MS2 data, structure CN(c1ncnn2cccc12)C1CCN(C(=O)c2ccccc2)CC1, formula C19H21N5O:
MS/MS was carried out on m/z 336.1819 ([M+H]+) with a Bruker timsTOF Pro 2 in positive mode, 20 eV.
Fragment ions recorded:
m/z: 105.035; 149.083; 161.084; 188.108; 336.183
height: 448; 55; 44; 848; 1000
annotation: C7H5O+; C7H9N4+; C8H9N4+; C12H14NO+; C19H22N5O+
CCS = 178.2
